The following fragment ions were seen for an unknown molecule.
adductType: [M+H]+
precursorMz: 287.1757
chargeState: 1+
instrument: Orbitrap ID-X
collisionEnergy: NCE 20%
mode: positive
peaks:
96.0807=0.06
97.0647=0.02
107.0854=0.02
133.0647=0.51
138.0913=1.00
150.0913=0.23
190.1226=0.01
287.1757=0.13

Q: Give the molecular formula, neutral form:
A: C17H22N2O2
Q: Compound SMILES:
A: CCC(NC(=O)c1ccc(C)cc1C)c1c(C)noc1C
